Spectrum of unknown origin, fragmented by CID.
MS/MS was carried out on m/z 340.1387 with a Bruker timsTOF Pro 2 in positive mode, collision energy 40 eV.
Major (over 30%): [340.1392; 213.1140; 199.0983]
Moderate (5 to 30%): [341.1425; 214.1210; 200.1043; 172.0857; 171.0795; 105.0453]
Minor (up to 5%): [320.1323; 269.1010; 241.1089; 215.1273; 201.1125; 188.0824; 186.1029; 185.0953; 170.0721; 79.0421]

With [M+H]+ as the ion type, we get M = 340.1387 - 1.0073 = 339.1314.
Accurate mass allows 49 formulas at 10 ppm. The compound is C15H16F3N5O (+2.1 ppm, 9 rings plus double bonds).
Sub-formulas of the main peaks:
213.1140 C12H13N4+, loss of C3H4F3NO
201.1125 C11H13N4+, loss of C4H4F3NO
199.0983 C11H11N4+, loss of C4H6F3NO
Fragment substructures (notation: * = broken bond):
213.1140 *CN(C)c1cc(C)nc(-c2ccncc2)n1
201.1125 *N(C)c1cc(C)nc(-c2ccncc2)n1
199.0983 *N(C)c1cc(C)nc(-c2ccncc2)n1
Match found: C15H16F3N5O / Cc1cc(N(C)CC(=O)NCC(F)(F)F)nc(-c2ccncc2)n1
